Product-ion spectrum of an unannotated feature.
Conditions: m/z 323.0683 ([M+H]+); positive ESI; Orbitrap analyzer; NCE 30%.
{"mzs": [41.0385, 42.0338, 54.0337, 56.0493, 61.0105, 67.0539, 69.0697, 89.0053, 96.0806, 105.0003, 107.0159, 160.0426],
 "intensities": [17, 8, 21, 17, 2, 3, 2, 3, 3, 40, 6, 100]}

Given [M+H]+, one obtains M = 323.0683 - 1.0073 = 322.0610 Da.
Accurate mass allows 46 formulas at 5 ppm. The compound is C12H13F3N2O3S (+3.5 ppm, 6 rings plus double bonds).
Taking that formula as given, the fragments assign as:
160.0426 C6H10NO2S+, loss of C6H4F3NO
105.0003 C3H5O2S+, loss of C9H9F3N2O
56.0493 C3H6N+, loss of C9H8F3NO3S
54.0337 C3H4N+, loss of C9H10F3NO3S
41.0385 C3H5+, loss of C9H9F3N2O3S
Annotation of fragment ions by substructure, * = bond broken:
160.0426 *C1CN(S(=O)(=O)C2CC2)C1
105.0003 *S(=O)(=O)C1CC1
56.0493 *C1CN(*)C1
54.0337 *C1CN(*)C1
The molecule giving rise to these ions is c1(C(F)(F)F)cc(OC2CN(S(=O)(=O)C3CC3)C2)ccn1 (C12H13F3N2O3S).
